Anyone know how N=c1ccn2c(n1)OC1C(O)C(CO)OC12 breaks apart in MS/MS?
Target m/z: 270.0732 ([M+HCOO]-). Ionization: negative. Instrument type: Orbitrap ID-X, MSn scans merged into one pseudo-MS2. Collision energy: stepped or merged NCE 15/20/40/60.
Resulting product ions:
+++, above 30% of base peak: 44.998. ++, 5-30%: 224.067	270.072. +, below 5%: 41.998	110.036	134.036	181.061.
